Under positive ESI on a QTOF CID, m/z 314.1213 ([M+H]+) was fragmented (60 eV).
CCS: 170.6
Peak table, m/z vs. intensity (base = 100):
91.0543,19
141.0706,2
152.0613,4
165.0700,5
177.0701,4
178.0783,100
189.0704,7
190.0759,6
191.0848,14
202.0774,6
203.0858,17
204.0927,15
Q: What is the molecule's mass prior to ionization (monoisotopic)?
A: 313.1136
Q: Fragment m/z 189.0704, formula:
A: C15H9+
Q: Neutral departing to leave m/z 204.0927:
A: C2H8NO2S
Q: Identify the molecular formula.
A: C18H19NO2S
Q: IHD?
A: 10
Q: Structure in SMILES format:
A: C12CC(CNS(C)(=O)=O)C(c3ccccc31)c1ccccc12
